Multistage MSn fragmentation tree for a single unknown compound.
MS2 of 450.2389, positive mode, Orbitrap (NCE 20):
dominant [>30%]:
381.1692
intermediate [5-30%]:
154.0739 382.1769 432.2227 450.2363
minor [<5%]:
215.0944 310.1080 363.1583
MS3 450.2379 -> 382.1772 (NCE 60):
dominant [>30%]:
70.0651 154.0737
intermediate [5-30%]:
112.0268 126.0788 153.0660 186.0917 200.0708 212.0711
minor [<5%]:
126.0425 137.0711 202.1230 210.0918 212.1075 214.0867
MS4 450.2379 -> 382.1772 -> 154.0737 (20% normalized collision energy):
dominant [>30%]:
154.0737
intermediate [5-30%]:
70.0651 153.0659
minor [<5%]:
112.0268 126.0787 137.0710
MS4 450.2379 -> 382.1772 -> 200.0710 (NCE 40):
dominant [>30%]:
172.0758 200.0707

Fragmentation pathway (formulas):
C26H32N3O4+ -(C5H8)-> C21H24N3O4+ -(C14H14NO2)-> C7H10N2O2+
C26H32N3O4+ -(C5H8)-> C21H24N3O4+ -(C9H14N2O2)-> C12H10NO2+
Q: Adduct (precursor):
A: [M+H]+
Q: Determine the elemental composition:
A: C26H31N3O4
Q: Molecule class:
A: Organoheterocyclic compounds > Benzopyrans > 1-benzopyrans
Q: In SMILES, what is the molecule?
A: C12CCCN1C(=O)C(CC1(C(C)(C)C=C)C(=O)Nc3cc4c(cc31)C=CC(C)(C)O4)NC2=O
Q: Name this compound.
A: Asperversiamide H
Q: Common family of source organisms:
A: Trichocomaceae
